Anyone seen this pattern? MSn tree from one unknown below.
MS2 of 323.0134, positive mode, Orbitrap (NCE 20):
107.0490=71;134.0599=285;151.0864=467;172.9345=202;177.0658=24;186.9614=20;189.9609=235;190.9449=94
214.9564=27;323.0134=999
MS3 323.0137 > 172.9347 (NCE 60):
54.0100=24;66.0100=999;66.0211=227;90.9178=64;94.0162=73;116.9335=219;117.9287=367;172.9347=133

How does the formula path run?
C12H12BrN4O2+ -(C8H10N2O)-> C4H2BrN2O+
{"adduct": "[M+H]+", "formula": "C12H11BrN4O2", "name": "4-bromo-N'-(2-methoxybenzylidene)-1H-pyrazole-5-carbohydrazide", "smiles": "COc1ccccc1C=NNC(=O)c1[nH]ncc1Br"}
